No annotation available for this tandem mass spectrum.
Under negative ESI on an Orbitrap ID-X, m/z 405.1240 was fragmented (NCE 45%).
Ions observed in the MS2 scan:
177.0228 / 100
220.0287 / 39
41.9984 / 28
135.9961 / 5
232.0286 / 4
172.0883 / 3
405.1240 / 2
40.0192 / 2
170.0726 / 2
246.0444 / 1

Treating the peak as [M-H]- leaves a neutral of 405.1240 + 1.0073 = 406.1313 Da.
Mass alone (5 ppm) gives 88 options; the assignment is C21H19ClN6O, error +1.0 ppm, RDBE 15.
Main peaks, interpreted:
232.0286 C11H7ClN3O-, loss of C10H11N3
220.0287 C10H7ClN3O-, loss of C11H11N3
177.0228 C9H6ClN2-, loss of C12H12N4O
41.9984 CNO-, loss of C20H18ClN5; cyanate
Fragment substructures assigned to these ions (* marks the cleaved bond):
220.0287 *N(*)C(=O)c1cc(-c2ccc(Cl)cc2)n[nH]1
177.0228 *c1cc(-c2ccc(Cl)cc2)n[nH]1
Correct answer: O=C(c1cc(-c2ccc(Cl)cc2)n[nH]1)N1CCCC(c2nnc3ccccn23)C1 with formula C21H19ClN6O
